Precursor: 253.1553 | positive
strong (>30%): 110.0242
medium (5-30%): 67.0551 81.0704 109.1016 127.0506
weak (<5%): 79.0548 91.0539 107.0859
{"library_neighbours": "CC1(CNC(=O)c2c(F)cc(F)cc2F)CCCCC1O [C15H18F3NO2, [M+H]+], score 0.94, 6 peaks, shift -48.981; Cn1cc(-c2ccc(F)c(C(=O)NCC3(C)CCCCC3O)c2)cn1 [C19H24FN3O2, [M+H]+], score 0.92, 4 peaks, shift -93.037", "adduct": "[M+H]+", "formula": "C13H20N2O3", "fragments": "127.0506 C5H7N2O2+; 110.0242 C5H4NO2+; 109.1016 C8H13+; 81.0704 C6H9+; 67.0551 C5H7+", "groups": "amide; alcohol", "smiles": "Cc1conc1C(=O)NC1(CO)CCCC1(C)C", "instrument": "Bruker timsTOF Pro 2", "collision_energy": "40 eV", "ccs": "157.3"}
